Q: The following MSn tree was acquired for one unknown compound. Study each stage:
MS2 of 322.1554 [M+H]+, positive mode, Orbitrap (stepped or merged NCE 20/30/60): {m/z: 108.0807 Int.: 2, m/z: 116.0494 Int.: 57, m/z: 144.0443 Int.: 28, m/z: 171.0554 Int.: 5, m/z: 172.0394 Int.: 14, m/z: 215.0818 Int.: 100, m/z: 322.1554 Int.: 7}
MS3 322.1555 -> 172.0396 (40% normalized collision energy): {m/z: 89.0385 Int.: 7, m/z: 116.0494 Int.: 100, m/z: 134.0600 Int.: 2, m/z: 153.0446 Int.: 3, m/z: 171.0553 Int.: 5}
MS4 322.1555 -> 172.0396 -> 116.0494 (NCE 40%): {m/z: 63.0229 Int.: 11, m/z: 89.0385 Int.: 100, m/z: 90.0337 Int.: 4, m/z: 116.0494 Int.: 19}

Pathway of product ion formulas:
C19H20N3O2+ -(C9H14N2)-> C10H6NO2+ -(C2O2)-> C8H6N+
1. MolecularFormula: C19H19N3O2
2. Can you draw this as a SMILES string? CN(CCNC(=O)c1cc(=O)[nH]c2ccccc12)c1ccccc1
